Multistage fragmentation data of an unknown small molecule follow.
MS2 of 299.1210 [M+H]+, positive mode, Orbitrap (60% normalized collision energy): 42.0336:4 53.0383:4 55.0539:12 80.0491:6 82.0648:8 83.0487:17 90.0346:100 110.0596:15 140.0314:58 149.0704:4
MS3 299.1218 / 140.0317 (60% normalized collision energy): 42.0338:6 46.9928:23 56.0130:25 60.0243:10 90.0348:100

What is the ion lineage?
C11H18F3N2O4+, minus C7H13NO3 gives C4H5F3NO+
{"formula": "C11H17F3N2O4", "smiles": "COC1(C(=O)O)CCN(C(=O)N(C)CC(F)(F)F)CC1"}
